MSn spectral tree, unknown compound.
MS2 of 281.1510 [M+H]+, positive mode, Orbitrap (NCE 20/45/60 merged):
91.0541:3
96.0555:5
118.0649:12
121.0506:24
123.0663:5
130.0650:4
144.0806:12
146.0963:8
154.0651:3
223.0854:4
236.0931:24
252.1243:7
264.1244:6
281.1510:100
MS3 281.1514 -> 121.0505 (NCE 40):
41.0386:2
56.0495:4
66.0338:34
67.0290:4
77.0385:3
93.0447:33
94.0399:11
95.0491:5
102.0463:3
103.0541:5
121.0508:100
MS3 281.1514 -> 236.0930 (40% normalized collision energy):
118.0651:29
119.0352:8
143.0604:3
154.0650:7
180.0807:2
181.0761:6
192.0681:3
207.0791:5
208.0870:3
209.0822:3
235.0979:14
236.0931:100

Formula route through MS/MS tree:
C15H17N6+ -(C10H12N2)-> C5H5N4+
C15H17N6+ -(C2H7N)-> C13H10N5+
Provide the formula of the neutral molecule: C15H16N6
Structure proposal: NCCC1CN(c2ncnc3[nH]ncc23)c2ccccc21
